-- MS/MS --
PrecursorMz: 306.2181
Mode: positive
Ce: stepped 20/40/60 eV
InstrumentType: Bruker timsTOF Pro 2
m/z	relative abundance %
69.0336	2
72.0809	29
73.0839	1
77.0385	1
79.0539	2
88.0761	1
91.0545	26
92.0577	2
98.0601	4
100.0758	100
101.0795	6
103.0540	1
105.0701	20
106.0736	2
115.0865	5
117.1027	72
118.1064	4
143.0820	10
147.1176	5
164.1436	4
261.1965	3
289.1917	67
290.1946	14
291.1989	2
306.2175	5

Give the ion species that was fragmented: [M+H]+. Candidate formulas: C17H27N3O2 (+1.6 ppm), C15H32NO3P (-3.8 ppm), C16H32ClNO2 (-4.4 ppm); 9 CHNOPSFCl formulas within 10 ppm. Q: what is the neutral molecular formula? C17H27N3O2. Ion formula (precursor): C17H28N3O2+. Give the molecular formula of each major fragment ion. 289.1917 C17H25N2O2+; 147.1176 C11H15+; 143.0820 C6H11N2O2+; 117.1027 C5H13N2O+; 115.0865 C5H11N2O+; 105.0701 C8H9+; 100.0758 C5H10NO+; 72.0809 C4H10N+. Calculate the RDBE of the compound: 6. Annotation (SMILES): CC(NC(=O)NCC(C)(C)C(N)=O)C(C)(C)c1ccccc1.
